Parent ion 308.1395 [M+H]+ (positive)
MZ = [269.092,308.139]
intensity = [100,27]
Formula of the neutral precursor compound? C18H17N3O2. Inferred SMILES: COc1ccc(-c2c(C(=O)NC3CC3)nc3ccccn23)cc1. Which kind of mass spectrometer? Orbitrap ID-X. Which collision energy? 20% (normalized).
